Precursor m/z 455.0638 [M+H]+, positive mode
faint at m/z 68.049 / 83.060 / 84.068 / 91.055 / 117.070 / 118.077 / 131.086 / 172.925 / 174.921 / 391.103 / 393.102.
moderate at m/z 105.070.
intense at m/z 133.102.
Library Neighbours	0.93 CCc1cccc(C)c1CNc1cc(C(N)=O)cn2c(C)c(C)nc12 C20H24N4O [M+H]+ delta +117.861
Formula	C19H23BrN2O4S
Rdbe	9
Groups	amide, sulfonamide, benzene ring, piperazine, furan, aryl bromide
Smiles	Cc1cc(C)c(C)c(S(=O)(=O)N2CCN(C(=O)c3ccc(Br)o3)CC2)c1C
Instrument	Bruker timsTOF Pro 2
Collision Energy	40 eV
Ccs	197.5
